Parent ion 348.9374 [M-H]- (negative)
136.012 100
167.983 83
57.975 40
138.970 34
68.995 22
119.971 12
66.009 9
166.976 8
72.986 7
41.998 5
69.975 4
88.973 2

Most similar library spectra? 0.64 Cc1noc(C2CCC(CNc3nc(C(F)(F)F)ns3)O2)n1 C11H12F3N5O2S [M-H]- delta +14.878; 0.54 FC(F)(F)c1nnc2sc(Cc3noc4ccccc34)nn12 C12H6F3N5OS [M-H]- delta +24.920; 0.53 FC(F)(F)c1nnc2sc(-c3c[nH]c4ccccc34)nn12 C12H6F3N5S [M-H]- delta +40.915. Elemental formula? C10H6BrF3N4S. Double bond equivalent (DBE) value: 8. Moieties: thioether, benzene ring, trifluoromethyl, aryl bromide. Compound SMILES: FC(F)(F)c1nnc2n1NC(c1ccc(Br)cc1)S2. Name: 6-(4-bromophenyl)-3-(trifluoromethyl)-5,6-dihydro[1,2,4]triazolo[3,4-b][1,3,4]thiadiazole. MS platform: Orbitrap ID-X. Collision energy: NCE 60.
